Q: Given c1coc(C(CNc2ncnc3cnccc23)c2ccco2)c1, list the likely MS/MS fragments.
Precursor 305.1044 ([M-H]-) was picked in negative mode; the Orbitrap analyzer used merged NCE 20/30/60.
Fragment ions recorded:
+++ above 30% of base peak:
145.0511 [C7H5N4-], 147.0443 [C9H7O2-], 158.0589 [C8H6N4-]
++ 5-30%:
91.0546, 118.0404, 119.0495 [C8H7O-], 190.0486, 305.1033 [C17H13N4O2-]
